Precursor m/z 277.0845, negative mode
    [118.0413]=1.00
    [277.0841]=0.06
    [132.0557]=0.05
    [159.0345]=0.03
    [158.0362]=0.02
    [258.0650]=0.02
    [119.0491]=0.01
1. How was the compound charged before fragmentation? [M-H]-
2. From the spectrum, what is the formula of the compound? C14H10N6O
3. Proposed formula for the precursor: C14H9N6O-
4. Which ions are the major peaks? 132.0557 C7H6N3-; 118.0413 C6H4N3-
5. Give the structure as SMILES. c12[nH]ncc1cccc2NC(=O)c1cnn2cccnc12
6. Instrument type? Bruker timsTOF Pro 2
7. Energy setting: 20 eV
8. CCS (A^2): 164.3
